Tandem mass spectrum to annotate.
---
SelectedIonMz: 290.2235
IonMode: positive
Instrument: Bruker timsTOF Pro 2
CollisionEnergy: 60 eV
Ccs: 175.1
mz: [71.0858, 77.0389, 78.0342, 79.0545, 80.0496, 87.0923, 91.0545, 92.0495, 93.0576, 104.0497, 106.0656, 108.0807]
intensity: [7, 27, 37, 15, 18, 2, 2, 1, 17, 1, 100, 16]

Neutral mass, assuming [M+H]+: 290.2235 - 1.0073 = 289.2162 Da.
Candidates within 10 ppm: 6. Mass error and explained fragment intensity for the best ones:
C14H28FN3O2 -1.1 ppm, 3%
C17H27N3O +2.8 ppm, 100%
C10H24FN9 +8.1 ppm, 30%
Fragment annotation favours C17H27N3O, with a +2.8 ppm error and RDBE of 6.
Major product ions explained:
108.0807 C7H10N+, loss of C10H18N2O
106.0656 C7H8N+, loss of C10H20N2O
93.0576 C6H7N+, loss of C11H21N2O
80.0496 C5H6N+, loss of C12H22N2O
79.0545 C6H7+, loss of C11H21N3O
78.0342 C5H4N+, loss of C12H24N2O
77.0389 C6H5+, loss of C11H23N3O
71.0858 C5H11+, loss of C12H17N3O
Substructure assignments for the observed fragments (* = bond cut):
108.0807 *C(C)c1cccnc1
106.0656 *C(C)c1cccnc1
93.0576 *C(*)c1cccnc1
80.0496 *c1cccnc1
Assigned: 2,2-dimethyl-1-{4-[1-(pyridin-3-yl)ethyl]piperazin-1-yl}butan-1-one / C17H27N3O / CCC(C)(C)C(=O)N1CCN(C(C)c2cccnc2)CC1
